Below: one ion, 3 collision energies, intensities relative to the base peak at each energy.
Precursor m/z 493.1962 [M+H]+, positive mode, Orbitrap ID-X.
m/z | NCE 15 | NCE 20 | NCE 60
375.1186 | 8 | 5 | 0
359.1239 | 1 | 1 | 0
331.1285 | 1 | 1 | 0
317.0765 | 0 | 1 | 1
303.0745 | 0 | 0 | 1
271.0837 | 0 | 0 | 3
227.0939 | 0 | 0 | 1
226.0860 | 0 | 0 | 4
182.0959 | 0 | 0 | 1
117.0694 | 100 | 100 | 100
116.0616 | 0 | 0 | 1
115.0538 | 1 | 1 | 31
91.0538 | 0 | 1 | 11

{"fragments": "117.0694 C9H9+, 115.0538 C9H7+, 91.0538 C7H7+", "formula": "C27H28N2O7", "class": "Pyridines and derivatives / Hydropyridines", "name": "cilnidipine", "smiles": "COCCOC(=O)C1=C(C)NC(C)=C(C(=O)OCC=Cc2ccccc2)C1c1cccc([N+](=O)[O-])c1"}
